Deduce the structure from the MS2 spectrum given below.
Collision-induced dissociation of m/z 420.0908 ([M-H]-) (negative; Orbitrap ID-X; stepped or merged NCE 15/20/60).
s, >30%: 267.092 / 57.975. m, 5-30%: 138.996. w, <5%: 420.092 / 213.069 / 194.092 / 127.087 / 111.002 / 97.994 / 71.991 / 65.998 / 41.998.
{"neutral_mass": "421.0975", "precursor_ion": "C18H19ClN5O3S-", "fragments": "267.092 C11H15N4O2S-", "formula": "C18H20ClN5O3S", "rdbe": "11", "groups": "amide; urea; benzene ring; piperidine; thiazole; aryl chloride", "name": "1-[2-(2-{[(4-CHLOROPHENYL)CARBAMOYL]AMINO}-1,3-THIAZOL-4-YL)ACETYL]PIPERIDINE-4-CARBOXAMIDE", "smiles": "C(N)(=O)C1CCN(C(=O)Cc2csc(NC(=O)Nc3ccc(Cl)cc3)n2)CC1"}
